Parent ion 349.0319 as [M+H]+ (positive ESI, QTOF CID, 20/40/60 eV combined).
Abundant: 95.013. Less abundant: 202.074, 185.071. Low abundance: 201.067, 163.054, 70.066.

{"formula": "C15H12N2O4S2", "smiles": "O=C(Nc1ccccc1NS(=O)(=O)c1cccs1)c1ccoc1"}
